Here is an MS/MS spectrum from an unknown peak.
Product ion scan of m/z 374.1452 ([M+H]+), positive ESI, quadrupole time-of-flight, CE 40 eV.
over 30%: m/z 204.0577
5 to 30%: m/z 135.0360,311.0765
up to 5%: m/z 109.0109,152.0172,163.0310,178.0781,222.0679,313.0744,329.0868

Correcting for [M+H]+, the parent compound comes out at 374.1452 - 1.0073 = 373.1379 Da.
Against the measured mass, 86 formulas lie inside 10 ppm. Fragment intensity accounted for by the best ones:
C11H20N9O4P +0.9 ppm, 99%
C15H21F2N5O2S -1.3 ppm, 99%
C18H20FN5OS +1.8 ppm, 99%
C16H25FN3O2PS -2.7 ppm, 99%
C16H22F2N3O3P +3.3 ppm, 99%
The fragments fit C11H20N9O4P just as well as C18H20FN5OS, but the true formula is C18H20FN5OS (+1.8 ppm, RDBE 11).
Explaining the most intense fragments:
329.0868 C16H14FN4OS+, loss of dimethylamine or ethylamine (C2H7N)
311.0765 C16H12FN4S+, loss of C2H9NO
204.0577 C10H7FN3O+, loss of C8H14N2S
Fragment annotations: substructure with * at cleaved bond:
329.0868 *C(CNC(=O)c1nc(C)n(-c2ccc(F)cc2)n1)c1cccs1
204.0577 *C(=O)c1nc(C)n(-c2ccc(F)cc2)n1
The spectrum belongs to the C18H20FN5OS compound Cc1nc(C(=O)NCC(c2cccs2)N(C)C)nn1-c1ccc(F)cc1.
